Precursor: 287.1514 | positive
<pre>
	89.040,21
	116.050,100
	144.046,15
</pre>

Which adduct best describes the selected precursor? [M+H]+. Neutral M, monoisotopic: 286.1430. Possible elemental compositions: C10H21F3N4S (+0.8 ppm), C8H18N10S (+1.6 ppm), C15H18N4O2 (+4.0 ppm), C8H15FN10O (+9.4 ppm), C12H24F2O3S (+9.4 ppm); 23 CHNOPSFCl formulas within 10 ppm. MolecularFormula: C15H18N4O2. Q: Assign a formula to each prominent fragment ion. 144.046 C9H6NO+, 116.050 C8H6N+. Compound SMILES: NC(=O)CN1CCN(C(=O)c2ccc3cc[nH]c3c2)CC1. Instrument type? Bruker timsTOF Pro 2. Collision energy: 60 eV. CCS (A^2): 174.7.
